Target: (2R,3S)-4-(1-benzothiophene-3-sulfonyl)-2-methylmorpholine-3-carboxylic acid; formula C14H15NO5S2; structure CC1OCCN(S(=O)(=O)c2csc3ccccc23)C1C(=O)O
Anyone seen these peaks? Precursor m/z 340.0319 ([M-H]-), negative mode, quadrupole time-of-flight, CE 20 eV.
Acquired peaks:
mz | Relative intensity
133.012 | 35
135.028 | 7
149.007 | 7
175.059 | 4
188.054 | 4
196.974 | 69
198.990 | 5
202.069 | 5
212.969 | 28
232.081 | 8
238.000 | 11
252.016 | 100
296.042 | 49
340.032 | 42
CCS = 173.2
